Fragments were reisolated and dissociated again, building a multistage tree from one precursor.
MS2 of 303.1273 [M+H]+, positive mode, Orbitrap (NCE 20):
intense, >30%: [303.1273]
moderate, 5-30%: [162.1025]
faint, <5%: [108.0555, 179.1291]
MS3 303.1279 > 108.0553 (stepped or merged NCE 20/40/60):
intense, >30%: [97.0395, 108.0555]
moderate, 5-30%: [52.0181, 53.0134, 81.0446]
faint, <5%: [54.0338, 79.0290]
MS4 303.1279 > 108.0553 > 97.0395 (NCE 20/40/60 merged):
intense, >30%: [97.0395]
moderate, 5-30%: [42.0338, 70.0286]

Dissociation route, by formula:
C15H19N4OS+ -(C10H13NOS)-> C5H6N3+
Q: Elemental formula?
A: C15H18N4OS
Q: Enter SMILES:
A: O=C(Cc1ccsc1)NCC1CCCN1c1ncccn1
Q: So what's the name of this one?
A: N-{[1-(pyrimidin-2-yl)pyrrolidin-2-yl]methyl}-2-(thiophen-3-yl)acetamide
